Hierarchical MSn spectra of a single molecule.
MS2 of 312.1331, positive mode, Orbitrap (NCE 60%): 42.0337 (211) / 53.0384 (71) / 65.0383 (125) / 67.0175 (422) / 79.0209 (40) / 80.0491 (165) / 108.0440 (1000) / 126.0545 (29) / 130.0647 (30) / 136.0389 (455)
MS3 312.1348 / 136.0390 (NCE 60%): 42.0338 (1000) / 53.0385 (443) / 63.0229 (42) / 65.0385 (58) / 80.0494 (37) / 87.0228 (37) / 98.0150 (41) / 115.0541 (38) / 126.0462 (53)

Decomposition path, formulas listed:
C17H18N3O3+, minus C10H12N2O gives C7H6NO2+
Adduct	[M+H]+
Formula	C17H17N3O3
Smiles	Cc1cc(C(=O)N2Cc3ccccc3CC2C(N)=O)cc(=O)[nH]1
